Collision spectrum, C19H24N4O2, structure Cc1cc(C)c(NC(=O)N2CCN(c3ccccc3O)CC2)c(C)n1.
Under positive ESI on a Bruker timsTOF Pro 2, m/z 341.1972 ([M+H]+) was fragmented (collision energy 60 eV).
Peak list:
strong (>30%): 135.093 [C8H11N2+] 163.087 [C9H11N2O+]
medium (5-30%): 94.066 [C6H8N+]
weak (<5%): 93.058 [C6H7N+] 108.082 [C7H10N+] 118.066 [C8H8N+] 119.061 [C7H7N2+] 120.075 133.077 [C8H9N2+] 136.076 [C8H10NO+] 148.064 [C8H8N2O+] 162.080 [C9H10N2O+]
